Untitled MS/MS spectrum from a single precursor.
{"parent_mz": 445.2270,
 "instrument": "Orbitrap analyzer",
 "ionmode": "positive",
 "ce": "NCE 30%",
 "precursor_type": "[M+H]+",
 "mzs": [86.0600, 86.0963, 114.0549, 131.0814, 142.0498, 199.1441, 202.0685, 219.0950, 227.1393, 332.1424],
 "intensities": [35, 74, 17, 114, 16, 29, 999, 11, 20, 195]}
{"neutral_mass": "444.2195", "precursor_ion": "C23H33N4O3S+", "fragments": "332.1424 C17H22N3O2S+; 202.0685 C12H12NS+; 131.0814 C5H11N2O2+; 86.0963 C5H12N+; 86.0600 C4H8NO+", "formula": "C23H32N4O3S", "smiles": "Cc1ncsc1-c1ccc(C(C)NC(=O)C2CC(O)CN2C(=O)C(N)C(C)(C)C)cc1", "name": "E3 ligase Ligand 1A"}
